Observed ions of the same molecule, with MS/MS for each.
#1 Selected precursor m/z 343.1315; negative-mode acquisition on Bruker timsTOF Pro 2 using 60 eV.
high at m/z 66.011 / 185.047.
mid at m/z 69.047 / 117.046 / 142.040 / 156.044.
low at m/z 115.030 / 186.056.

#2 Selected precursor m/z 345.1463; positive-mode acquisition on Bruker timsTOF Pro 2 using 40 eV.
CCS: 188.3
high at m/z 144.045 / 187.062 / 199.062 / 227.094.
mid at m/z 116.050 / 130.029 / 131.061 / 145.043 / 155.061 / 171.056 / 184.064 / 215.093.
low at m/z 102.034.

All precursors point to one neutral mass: 344.1388 from 343.1315 as [M-H]-; 344.1390 from 345.1463 as [M+H]+.
{"formula": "C19H16N6O", "fragments": "from the [M+H]+ precursor, 227.094 C12H11N4O+; 199.062 C10H7N4O+; 187.062 C9H7N4O+; 184.064 C9H6N5+; 131.061 C8H7N2+", "smiles": "CCn1c(=O)c2ccccc2n2c(CNc3ccc(C#N)cc3)nnc12"}
